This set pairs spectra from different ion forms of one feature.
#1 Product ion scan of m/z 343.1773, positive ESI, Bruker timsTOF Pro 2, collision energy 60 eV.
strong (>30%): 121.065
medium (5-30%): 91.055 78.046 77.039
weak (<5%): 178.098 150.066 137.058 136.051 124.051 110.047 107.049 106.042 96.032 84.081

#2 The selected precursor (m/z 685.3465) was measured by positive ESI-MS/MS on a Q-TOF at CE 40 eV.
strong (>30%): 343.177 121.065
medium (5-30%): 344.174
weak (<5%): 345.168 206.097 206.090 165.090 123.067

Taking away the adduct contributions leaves 342.1700 from 343.1773 as [M+H]+; 342.1696 from 685.3465 as [2M+H]+.
- Which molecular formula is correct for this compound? C18H22N4O3
- Annotate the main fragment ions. from the [M+H]+ precursor, 124.051 C5H6N3O+; 121.065 C8H9O+; 91.055 C7H7+; 78.046 C6H6+; 77.039 C6H5+
- Candidate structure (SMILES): COc1ccc(CNC(=O)C2CCN(c3cc(O)ncn3)CC2)cc1
